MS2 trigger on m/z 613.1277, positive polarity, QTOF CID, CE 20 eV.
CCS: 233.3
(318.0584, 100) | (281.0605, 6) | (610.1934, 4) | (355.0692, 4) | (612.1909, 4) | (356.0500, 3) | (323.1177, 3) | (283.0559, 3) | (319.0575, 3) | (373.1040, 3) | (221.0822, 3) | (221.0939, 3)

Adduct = [2M+Na]+
Formula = C14H14FNO3S
Groups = sulfone, benzene ring, pyridine, aryl fluoride
Smiles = c1(CS(=O)(=O)Cc2ccc(F)cc2)ccn(C)c(=O)c1
